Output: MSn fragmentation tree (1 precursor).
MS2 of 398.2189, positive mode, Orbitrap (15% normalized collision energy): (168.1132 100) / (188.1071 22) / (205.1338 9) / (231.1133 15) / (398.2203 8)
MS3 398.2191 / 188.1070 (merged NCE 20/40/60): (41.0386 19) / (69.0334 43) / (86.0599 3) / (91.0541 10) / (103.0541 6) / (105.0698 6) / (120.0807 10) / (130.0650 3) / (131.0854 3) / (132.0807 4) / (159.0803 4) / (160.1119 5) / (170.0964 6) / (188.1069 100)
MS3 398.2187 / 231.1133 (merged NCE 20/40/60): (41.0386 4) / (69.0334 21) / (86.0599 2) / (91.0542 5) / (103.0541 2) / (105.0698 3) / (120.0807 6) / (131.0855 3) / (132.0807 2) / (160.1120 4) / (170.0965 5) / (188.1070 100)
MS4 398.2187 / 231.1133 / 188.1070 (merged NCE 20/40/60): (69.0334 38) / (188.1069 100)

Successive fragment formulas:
C21H28N5O3+, minus C9H14N4O2 gives C12H14NO+
C21H28N5O3+, minus C8H13N3O gives C13H15N2O2+, minus CHNO gives C12H14NO+
ADDUCT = [M+H]+
FORMULA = C21H27N5O3
SMILES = O=C(Nc1cnn(CC2CCCO2)c1)NC(CN1CCCC1=O)c1ccccc1
